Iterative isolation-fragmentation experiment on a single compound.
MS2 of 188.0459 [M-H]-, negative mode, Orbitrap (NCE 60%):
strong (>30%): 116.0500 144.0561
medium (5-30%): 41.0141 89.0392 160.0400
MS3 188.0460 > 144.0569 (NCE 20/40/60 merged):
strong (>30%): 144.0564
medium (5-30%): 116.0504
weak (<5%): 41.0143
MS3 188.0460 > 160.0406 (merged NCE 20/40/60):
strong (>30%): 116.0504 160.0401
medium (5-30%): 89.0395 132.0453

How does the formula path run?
C9H6N3O2- -(CO2)-> C8H6N3-
C9H6N3O2- -(N2)-> C9H6NO2-
1. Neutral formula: C9H7N3O2
2. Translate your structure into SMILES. c1n[nH]c(-c2ccc(C(=O)O)cc2)n1
